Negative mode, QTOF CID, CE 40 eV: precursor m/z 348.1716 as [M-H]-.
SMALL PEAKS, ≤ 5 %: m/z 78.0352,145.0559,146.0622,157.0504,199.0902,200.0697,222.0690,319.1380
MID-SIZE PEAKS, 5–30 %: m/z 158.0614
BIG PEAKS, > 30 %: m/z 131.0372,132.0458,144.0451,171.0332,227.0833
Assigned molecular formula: C21H23N3O2. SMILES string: CCOc1cccc2[nH]cc(CC(=O)N(Cc3cccnc3)C3CC3)c12.
